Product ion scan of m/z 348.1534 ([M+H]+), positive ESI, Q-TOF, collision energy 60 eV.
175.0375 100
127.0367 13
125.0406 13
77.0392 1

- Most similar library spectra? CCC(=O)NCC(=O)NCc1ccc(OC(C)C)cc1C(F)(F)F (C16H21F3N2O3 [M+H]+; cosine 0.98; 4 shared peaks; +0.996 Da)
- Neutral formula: C15H20F3N3O3
- Annotated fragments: 175.0375 C8H6F3O+
- how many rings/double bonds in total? 6
- Structure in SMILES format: CC(C)Oc1ccc(CNC(=O)C(C)NC(N)=O)c(C(F)(F)F)c1
